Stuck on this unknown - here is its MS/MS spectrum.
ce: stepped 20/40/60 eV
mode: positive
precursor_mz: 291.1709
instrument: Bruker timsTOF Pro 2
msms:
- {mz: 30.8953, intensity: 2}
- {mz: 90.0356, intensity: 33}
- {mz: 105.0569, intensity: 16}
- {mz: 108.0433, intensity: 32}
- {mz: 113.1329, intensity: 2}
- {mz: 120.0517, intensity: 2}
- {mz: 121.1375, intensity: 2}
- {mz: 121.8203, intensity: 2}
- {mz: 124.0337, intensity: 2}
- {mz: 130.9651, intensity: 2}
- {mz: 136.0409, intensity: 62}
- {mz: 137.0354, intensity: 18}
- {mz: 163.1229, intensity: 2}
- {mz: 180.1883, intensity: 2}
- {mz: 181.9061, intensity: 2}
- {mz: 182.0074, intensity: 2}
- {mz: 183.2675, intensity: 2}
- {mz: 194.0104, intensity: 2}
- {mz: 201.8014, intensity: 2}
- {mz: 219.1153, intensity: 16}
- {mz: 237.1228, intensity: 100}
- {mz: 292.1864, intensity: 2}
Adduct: [M+H]+
Formula: C16H22N2O3
Smiles: Cc1cc(C(=O)N2CCCC(OCC3CC3)C2)cc(O)n1
